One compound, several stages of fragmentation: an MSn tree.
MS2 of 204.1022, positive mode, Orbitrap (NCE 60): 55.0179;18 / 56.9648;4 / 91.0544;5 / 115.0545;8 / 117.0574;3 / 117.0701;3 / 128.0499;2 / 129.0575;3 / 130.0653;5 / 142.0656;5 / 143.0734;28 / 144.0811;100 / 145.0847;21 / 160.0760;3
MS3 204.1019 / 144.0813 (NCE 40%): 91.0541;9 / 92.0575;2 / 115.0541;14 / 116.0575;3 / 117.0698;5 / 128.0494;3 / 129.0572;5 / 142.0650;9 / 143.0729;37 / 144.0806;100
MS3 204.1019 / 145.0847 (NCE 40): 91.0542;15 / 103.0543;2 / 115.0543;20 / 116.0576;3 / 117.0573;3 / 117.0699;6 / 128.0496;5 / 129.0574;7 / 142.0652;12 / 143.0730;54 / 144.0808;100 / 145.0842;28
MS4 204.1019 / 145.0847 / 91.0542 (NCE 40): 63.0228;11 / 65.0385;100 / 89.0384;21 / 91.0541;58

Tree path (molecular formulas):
C12H14NO2+, minus C2H4O2 gives C10H10N+
Which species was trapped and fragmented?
[M+H]+
State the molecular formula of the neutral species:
C12H13NO2
SMILES:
Cc1ccc2c(CCC(=O)O)c[nH]c2c1
